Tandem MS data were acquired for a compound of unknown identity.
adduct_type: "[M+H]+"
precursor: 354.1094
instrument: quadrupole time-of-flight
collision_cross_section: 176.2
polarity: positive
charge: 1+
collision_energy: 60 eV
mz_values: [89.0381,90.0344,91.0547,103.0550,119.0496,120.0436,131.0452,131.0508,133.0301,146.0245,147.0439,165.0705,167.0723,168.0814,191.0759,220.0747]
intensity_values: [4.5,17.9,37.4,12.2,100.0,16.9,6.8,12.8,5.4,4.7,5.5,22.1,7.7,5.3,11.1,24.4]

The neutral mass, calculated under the [M+H]+ assumption, is 354.1094 - 1.0073 = 353.1021 Da.
Entry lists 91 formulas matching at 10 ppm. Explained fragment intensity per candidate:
C15H16FN3O6 -0.5 ppm, 100%
C11H15N9O3S +0.8 ppm, 100%
C18H15N3O5 +2.7 ppm, 100%
C16H12FN7O2 -4.3 ppm, 100%
Candidate C18H15N3O5 preferred (+2.7 ppm, RDBE 13); candidates such as C15H16FN3O6 achieve the same coverage only with more heteroatom kinds.
Assigned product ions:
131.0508 C9H7O+, loss of C9H9N3O4
120.0436 C7H6NO+, loss of C11H10N2O4
119.0496 C8H7O+, loss of C10H9N3O4
91.0547 C7H7+, loss of C11H9N3O5; benzyl/tropylium
90.0344 C6H4N+, loss of C12H12N2O5
This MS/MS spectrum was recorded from NC(=O)NC(=O)c1cccc(NC(=O)C2Cc3ccccc3C(=O)O2)c1, which has the formula C18H15N3O5.
